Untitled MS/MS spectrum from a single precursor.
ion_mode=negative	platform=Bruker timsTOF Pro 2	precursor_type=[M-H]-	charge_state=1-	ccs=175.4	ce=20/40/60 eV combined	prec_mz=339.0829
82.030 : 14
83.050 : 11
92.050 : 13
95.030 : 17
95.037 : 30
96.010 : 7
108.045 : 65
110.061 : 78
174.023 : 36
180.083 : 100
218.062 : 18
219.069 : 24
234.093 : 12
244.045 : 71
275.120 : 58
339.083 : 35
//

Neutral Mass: 340.0893
Precursor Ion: C15H16FN2O4S-
Fragments: 244.045 C10H11FNO3S-; 180.083 C10H11FNO-; 174.023 C6H8NO3S-; 95.037 C5H5NO-; 95.030 C6H4F-; 82.030 C4H4NO-
Formula: C15H17FN2O4S
Rdbe: 8
Groups: amide; benzene ring; aryl fluoride
Smiles: c1(C(C)NC(=O)CS(=O)(=O)Cc2cc(C)on2)ccc(F)cc1
